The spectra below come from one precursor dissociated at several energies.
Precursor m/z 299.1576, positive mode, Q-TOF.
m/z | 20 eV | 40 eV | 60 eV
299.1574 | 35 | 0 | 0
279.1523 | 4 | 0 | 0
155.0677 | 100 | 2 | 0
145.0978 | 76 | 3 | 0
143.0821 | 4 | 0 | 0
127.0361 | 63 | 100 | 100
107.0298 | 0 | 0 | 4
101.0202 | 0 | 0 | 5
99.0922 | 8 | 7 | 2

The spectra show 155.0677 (C9H9F2+) as the strongest signal at low energy, with 127.0361 (C7H5F2+) taking its place at high energy.
ADDUCT: [M+H]+
FRAGMENTS: 155.0677 C9H9F2+; 145.0978 C6H13N2O2+; 127.0361 C7H5F2+
FORMULA: C15H20F2N2O2
SMILES: CCC(c1ccc(F)cc1F)N1CCN(CC(=O)O)CC1
